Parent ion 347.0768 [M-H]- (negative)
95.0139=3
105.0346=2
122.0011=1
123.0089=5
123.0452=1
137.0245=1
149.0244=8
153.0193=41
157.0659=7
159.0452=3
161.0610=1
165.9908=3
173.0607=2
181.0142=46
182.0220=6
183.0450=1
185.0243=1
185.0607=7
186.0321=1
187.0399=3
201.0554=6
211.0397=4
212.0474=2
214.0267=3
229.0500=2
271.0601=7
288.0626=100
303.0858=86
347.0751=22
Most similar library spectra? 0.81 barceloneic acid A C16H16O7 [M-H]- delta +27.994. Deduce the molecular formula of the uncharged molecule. C17H16O8. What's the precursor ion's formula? C17H15O8-. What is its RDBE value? 10. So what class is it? Diphenylethers. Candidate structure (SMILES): COC(=O)c1cc(OC)cc(O)c1Oc1cc(C)cc(O)c1C(=O)O. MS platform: Orbitrap ID-X. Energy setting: stepped or merged NCE 20/30/60.
